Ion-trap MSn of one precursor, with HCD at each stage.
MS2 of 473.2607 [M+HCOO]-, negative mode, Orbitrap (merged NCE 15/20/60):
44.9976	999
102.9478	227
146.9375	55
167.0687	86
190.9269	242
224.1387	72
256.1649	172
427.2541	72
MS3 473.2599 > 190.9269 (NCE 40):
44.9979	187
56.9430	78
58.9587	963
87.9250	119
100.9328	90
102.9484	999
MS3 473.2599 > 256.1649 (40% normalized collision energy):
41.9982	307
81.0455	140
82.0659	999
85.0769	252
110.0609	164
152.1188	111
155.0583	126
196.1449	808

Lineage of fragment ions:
C21H37N4O8- -(C9H15NO5)-> C12H22N3O3-
Formula	C20H36N4O6
Smiles	CCC(C)C(NC(=O)N1CCN(C(=O)NC(C(=O)OC)C(C)CC)CC1)C(=O)OC
